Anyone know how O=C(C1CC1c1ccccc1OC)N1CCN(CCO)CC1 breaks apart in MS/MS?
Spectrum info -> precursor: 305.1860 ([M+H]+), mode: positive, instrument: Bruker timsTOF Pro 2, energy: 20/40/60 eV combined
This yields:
91.055 266 C7H7+
113.108 107 C6H13N2+
115.055 304 C9H7+
127.055 115 C10H7+
131.050 364 C9H7O+
131.118 638 C6H15N2O+
132.057 221 C9H8O+
144.057 134 C10H8O+
147.081 373 C10H11O+
160.053 999 C10H8O2+
175.076 960 C11H11O2+
305.186 732 C17H25N2O3+
